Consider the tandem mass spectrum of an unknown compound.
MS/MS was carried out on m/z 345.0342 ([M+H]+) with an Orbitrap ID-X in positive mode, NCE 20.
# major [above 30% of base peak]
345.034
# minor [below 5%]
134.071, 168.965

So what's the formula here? C15H13BrN4O
Please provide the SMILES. Cc1cn2nc(C(=O)NCc3ccc(Br)cc3)ccc2n1
